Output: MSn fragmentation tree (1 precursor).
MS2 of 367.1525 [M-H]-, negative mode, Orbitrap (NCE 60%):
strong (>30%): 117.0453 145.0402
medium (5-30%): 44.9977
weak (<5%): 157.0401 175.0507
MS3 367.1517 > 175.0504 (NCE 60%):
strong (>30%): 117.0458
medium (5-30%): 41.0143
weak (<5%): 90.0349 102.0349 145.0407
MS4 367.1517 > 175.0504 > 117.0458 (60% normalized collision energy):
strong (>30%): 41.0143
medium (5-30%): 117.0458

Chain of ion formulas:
C18H19N6O3- -(C9H12N4O)-> C9H7N2O2- -(C2H2O2)-> C7H5N2-
Formula: C18H20N6O3
Smiles: O=C(C(O)C(O)c1nc2ccccc2[nH]1)N1CCN(c2ncccn2)CC1
